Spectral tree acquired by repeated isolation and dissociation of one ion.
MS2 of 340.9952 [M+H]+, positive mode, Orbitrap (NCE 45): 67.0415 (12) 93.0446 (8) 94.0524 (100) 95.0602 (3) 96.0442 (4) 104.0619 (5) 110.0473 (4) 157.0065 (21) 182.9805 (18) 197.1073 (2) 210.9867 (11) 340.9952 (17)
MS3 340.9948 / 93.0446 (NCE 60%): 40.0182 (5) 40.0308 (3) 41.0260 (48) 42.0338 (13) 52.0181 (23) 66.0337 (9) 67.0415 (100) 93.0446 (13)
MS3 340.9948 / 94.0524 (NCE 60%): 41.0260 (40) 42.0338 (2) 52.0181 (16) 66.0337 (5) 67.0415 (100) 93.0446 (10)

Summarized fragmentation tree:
C13H14BrN2O2S+, minus C8H9BrO2S gives C5H5N2+
C13H14BrN2O2S+, minus C8H8BrO2S gives C5H6N2+
{"formula": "C13H13BrN2O2S", "smiles": "Cc1cc(Br)c(S(=O)(=O)Nc2ccncc2)cc1C"}
